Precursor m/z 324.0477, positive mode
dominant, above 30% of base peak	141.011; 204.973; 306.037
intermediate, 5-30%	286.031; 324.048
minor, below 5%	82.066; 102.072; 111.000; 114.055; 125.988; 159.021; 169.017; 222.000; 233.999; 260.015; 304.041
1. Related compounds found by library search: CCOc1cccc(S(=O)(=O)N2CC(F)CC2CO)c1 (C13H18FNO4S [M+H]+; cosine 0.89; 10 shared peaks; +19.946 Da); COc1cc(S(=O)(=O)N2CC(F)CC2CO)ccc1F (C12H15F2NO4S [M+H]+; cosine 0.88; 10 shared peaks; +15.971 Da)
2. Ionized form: [M+H]+
3. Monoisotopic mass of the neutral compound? 323.0394
4. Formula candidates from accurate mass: C11H7F2N7OS (+1.0 ppm), C12H15ClFNO4S (+3.1 ppm), C9H13N3O8S (-5.9 ppm); 85 CHNOPSFCl formulas within 10 ppm
5. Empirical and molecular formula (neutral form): C12H15ClFNO4S
6. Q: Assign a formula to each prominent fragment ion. 306.037 C12H14ClFNO3S+, 304.041 C12H15ClNO4S+, 102.072 C5H9FN+, 82.066 C5H8N+
7. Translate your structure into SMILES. COc1ccc(Cl)c(S(=O)(=O)N2CC(F)CC2CO)c1
8. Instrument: Bruker timsTOF Pro 2
9. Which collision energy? 20 eV
10. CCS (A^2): 161.3
